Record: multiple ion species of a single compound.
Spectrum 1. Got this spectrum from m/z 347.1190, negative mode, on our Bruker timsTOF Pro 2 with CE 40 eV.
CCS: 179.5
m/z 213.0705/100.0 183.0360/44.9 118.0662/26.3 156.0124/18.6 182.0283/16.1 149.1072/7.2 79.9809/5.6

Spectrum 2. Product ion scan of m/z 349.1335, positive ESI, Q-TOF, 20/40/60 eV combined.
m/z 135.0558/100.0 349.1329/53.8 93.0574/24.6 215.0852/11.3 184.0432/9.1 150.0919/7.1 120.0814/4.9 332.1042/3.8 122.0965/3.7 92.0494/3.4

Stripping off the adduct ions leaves 348.1263 from 347.1190 as [M-H]-, 348.1262 from 349.1335 as [M+H]+.
Question: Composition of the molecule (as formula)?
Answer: C16H20N4O3S
Question: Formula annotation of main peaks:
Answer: from the [M-H]- precursor, 213.0705 C9H13N2O2S-, 182.0283 C8H8NO2S-, 156.0124 C6H6NO2S-, 149.1072 C9H13N2-, 79.9809 H2NO2S-
Question: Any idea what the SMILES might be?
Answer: CC(c1ccc(S(N)(=O)=O)cc1)N(C)C(=O)NCc1cccnc1
